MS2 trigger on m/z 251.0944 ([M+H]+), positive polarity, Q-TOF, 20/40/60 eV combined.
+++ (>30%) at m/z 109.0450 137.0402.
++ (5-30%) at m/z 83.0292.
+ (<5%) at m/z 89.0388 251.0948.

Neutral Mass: 250.0866
Precursor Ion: C11H12FN4O2+
Fragments: 137.0402 C8H6FO+, 109.0450 C7H6F+, 89.0388 C7H5+
Diagnostic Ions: 109.0450 = fluorobenzyl
Formula: C11H11FN4O2
Rdbe: 8
Groups: amide; methoxy; benzene ring; aryl fluoride
Smiles: c1c(F)cc(C)cc1C(=O)Nc1n[nH]c(OC)n1
